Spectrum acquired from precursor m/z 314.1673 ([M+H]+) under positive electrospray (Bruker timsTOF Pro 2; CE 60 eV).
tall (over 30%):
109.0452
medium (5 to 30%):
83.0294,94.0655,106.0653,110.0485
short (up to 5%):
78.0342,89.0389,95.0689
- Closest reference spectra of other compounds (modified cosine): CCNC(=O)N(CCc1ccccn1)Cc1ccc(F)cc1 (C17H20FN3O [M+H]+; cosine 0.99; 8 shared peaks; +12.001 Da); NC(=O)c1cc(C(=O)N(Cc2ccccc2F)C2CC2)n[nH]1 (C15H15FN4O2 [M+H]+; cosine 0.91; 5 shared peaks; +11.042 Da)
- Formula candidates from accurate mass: C15H21F2N3O2 (-0.5 ppm), C18H20FN3O (+3.1 ppm), C12H22F3N3O3 (-4.2 ppm); 27 CHNOPSFCl formulas within 10 ppm
- Molecular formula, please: C18H20FN3O
- Which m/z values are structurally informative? 109.0452 = fluorobenzyl
- In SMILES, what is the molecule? O=C(NC1CC1)N(CCc1ccccn1)Cc1ccc(F)cc1
- Exam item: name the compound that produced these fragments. 3-cyclopropyl-1-[(4-fluorophenyl)methyl]-1-[2-(pyridin-2-yl)ethyl]urea
